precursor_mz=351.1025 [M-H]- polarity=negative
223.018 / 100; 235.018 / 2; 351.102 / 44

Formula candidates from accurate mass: C16H20N2O5S (+1.4 ppm), C9H18ClFN10S (-3.2 ppm), C17H13FN6O2 (+3.9 ppm); 104 CHNOPSFCl formulas within 10 ppm
Write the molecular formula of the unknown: C16H20N2O5S
Best-matching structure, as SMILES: O=c1ccc2cc(S(=O)(=O)NCC(CC(C)C)C(=O)O)ccc2[nH]1
Identified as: 4-methyl-2-[(2-oxo-1,2-dihydroquinoline-6-sulfonamido)methyl]pentanoic acid
Which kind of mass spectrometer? Bruker timsTOF Pro 2
Which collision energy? 20 eV
Collision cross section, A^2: 182.8
